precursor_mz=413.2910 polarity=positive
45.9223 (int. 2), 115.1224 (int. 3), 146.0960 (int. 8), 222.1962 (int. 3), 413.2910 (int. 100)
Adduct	[M+H]+
Formula	C24H36N4O2
Fragments	146.0960 C10H12N+; 115.1224 C6H15N2+
Smiles	C1CC(CC(=O)N2CCN(CC)CC2)CCN1C(=O)C1(c2cccnc2)CCCC1
Instrument	Orbitrap ID-X
Collision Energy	NCE 20%
